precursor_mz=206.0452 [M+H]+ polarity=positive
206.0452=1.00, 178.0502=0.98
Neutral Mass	205.0375
Candidate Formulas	C10H7NO4 (+2.0 ppm), C5H10F3NO2S (-2.5 ppm), C8H9F2NOS (+3.1 ppm), C7H8FNO5 (-3.5 ppm)
Formula	C10H7NO4
Fragments	178.0502 C9H8NO3+
Class	Quinoline carboxylic acids
Groups	carboxylic acid; phenol; benzene ring; pyridine
Smiles	O=C(O)c1cc(=O)c2cccc(O)c2[nH]1
Name	Xanthurenic acid
Instrument	Orbitrap ID-X
Collision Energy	20% (normalized)
